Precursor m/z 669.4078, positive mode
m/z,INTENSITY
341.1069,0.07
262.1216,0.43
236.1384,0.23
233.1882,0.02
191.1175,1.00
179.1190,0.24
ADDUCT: [2M+H]+
NEUTRAL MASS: 334.2005
FORMULA: C17H26N4O3
PRECURSOR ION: C34H53N8O6+
SMILES: Cc1ccc(C(=O)N(C)C)cc1NCC(=O)NC(=O)NC(C)(C)C
INSTRUMENT: Bruker timsTOF Pro 2
COLLISION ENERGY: 60 eV
CCS: 240.0
